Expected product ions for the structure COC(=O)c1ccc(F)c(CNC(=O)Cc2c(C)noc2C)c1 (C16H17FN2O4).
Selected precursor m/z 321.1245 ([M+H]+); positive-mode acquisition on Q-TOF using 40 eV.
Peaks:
abundant: 133.029 [C8H5O2+], 137.040 [C8H6FO+], 167.051 [C9H8FO2+]
less abundant: 68.050 [C4H6N+], 77.039 [C6H5+], 105.034 [C7H5O+], 109.045 [C7H6F+], 110.061 [C6H8NO+], 124.056 [C7H7FN+], 136.032 [C8H5FO+], 152.051 [C8H7FNO+], 289.098 [C15H14FN2O3+]
Collision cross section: 167.7
